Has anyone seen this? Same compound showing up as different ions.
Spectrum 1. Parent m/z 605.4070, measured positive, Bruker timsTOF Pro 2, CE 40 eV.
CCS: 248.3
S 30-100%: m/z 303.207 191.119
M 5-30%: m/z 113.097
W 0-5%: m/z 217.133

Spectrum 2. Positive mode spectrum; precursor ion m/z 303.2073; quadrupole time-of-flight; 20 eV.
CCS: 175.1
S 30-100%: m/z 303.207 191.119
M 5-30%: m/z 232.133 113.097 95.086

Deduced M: 302.1999 from 605.4070 as [2M+H]+; 302.2000 from 303.2073 as [M+H]+.
Question: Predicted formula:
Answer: C18H26N2O2
Question: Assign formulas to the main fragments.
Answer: from the [2M+H]+ precursor, 303.207 C18H27N2O2+, 191.119 C11H15N2O+, 113.097 C7H13O+
Question: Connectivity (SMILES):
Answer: CC(Nc1cccc(C(=O)N2CCCC2)c1)C1CCOCC1
